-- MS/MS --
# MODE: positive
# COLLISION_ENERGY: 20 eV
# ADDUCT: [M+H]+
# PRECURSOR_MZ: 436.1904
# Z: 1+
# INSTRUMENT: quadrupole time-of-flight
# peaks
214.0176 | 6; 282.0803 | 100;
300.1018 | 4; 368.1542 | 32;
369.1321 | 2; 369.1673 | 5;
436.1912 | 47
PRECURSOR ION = C21H30N3O5S+
FORMULA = C21H29N3O5S
GROUPS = amide, methoxy, sulfonamide, benzene ring, piperazine
SMILES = COc1ccc(C(=O)N2CCN(C(=O)C3CC3)CC2)cc1S(=O)(=O)NC1CCCC1
